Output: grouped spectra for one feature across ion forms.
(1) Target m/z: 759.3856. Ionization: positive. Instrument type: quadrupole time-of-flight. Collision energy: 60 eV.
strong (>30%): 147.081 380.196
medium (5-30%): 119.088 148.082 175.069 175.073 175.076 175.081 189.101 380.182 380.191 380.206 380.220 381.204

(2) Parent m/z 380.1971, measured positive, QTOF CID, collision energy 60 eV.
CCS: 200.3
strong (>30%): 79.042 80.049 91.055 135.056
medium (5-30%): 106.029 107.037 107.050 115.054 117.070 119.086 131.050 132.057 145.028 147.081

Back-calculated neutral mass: 379.1892 from 759.3856 as [2M+H]+, 379.1898 from 380.1971 as [M+H]+.
What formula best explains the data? C22H25N3O3. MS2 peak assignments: from the [M+H]+ precursor, 135.056 C7H7N2O+; 115.054 C9H7+; 91.055 C7H7+; 80.049 C5H6N+; 79.042 C5H5N+. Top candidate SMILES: COc1ccccc1C1(C(=O)NC2CCN(C(=O)c3ccncc3)CC2)CC1.
